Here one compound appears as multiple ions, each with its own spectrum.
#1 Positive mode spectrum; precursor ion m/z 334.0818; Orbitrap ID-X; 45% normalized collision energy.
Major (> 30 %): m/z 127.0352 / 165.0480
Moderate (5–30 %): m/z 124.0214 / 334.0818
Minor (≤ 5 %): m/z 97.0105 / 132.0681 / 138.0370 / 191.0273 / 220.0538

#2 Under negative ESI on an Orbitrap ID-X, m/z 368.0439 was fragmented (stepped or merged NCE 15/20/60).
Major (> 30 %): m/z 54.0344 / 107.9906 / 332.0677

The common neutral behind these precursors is 333.0745 from 334.0818 as [M+H]+; 333.0745 from 368.0439 as [M+Cl]-.
- Elemental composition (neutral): C16H13F2N3OS
- Assign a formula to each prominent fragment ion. from the [M+H]+ precursor, 191.0273 C9H7N2OS+, 165.0480 C8H9N2S+, 127.0352 C7H5F2+
- Which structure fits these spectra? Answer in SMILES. C(=O)(NCc1ccc(F)cc1F)c1cc(-c2cccs2)nn1C
